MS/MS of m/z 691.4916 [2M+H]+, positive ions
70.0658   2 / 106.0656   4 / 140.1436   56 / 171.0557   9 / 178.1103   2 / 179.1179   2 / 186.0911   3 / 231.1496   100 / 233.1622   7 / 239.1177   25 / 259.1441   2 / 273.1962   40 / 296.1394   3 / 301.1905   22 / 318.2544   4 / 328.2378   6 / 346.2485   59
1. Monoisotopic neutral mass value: 345.2416
2. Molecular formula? C20H31N3O2
3. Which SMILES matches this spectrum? CN(C)C(=O)Cc1ccc(NC2CCCN(CC(C)(C)C)C2=O)cc1
4. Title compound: 2-(4-{[1-(2,2-dimethylpropyl)-2-oxopiperidin-3-yl]amino}phenyl)-N,N-dimethylacetamide
5. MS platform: Bruker timsTOF Pro 2
6. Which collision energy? 60 eV
7. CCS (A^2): 270.1
